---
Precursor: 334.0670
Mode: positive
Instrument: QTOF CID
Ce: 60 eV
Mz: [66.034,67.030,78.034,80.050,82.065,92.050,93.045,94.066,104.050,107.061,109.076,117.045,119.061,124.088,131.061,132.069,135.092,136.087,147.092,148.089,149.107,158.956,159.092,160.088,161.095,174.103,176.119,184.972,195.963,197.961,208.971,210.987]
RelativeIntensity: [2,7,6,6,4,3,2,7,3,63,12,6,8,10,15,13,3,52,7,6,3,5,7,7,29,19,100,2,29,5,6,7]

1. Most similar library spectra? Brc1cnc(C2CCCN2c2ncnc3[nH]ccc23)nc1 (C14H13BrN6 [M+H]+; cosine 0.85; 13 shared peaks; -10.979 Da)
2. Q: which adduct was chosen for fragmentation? [M+H]+
3. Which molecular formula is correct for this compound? C14H16BrN5
4. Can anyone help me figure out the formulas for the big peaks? 176.119 C10H14N3+; 136.087 C7H10N3+; 107.061 C6H7N2+
5. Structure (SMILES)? Cc1cc(C)nc(N2CCCC2c2ncc(Br)cn2)n1
